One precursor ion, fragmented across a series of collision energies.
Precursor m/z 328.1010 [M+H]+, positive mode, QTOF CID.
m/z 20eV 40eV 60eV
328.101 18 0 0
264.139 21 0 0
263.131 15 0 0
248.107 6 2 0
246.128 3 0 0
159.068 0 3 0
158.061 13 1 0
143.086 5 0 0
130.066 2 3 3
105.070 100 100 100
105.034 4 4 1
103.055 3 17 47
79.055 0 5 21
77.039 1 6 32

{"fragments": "158.061 C10H8NO+; 105.070 C8H9+; 103.055 C8H7+; 79.055 C6H7+; 77.039 C6H5+", "formula": "C18H17NO3S", "smiles": "Cc1ccccc1CS(=O)(=O)Cc1coc(-c2ccccc2)n1"}
